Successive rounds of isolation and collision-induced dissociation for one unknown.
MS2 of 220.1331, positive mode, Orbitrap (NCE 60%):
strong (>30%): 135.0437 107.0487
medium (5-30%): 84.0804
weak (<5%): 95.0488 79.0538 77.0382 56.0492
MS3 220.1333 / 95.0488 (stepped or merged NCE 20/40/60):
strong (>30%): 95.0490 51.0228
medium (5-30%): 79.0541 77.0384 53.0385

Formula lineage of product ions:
C13H18NO2+, minus C7H11NO gives C6H7O+
Q: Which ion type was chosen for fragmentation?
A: [M+H]+
Q: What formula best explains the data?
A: C13H17NO2
Q: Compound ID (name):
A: 4-(piperidin-1-ylmethyl)benzoic acid
Q: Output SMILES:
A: O=C(O)c1ccc(CN2CCCCC2)cc1
